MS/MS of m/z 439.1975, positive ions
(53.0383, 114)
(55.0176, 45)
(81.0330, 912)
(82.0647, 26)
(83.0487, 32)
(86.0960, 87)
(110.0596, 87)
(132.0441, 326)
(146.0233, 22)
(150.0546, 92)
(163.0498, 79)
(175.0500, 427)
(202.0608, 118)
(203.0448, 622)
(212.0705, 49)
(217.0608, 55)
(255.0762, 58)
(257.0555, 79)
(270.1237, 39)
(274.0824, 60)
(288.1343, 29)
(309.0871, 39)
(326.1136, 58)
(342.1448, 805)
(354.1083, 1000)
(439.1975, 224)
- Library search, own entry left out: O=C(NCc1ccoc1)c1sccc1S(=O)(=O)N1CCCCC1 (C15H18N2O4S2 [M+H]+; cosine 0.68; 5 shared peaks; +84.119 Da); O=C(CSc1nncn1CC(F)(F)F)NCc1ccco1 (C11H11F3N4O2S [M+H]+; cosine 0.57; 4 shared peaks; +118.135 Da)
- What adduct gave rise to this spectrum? [M+H]+
- What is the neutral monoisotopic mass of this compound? 438.1903
- Possible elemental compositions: C12H30F3N8O2PS (0.0 ppm), C23H26N4O5 (-0.2 ppm), C26H31ClN2S (+1.3 ppm), C16H26N10O3S (-1.8 ppm), C18H35ClF3O4P (-2.6 ppm); 84 CHNOPSFCl formulas within 5 ppm
- Which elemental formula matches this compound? C23H26N4O5
- What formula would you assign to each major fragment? 354.1083 C18H16N3O5+; 342.1448 C18H20N3O4+; 203.0448 C10H7N2O3+; 202.0608 C10H8N3O2+; 175.0500 C9H7N2O2+; 132.0441 C8H6NO+; 81.0330 C5H5O+; 53.0383 C4H5+
- Which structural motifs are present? amide; benzene ring; furan; pyrimidine
- Report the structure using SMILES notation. O=C(CCn1c(=O)c2ccccc2n(CC(=O)NC2CCCC2)c1=O)NCc1ccco1
- Instrument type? Orbitrap ID-X
- Energy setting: NCE 15/20/60 merged
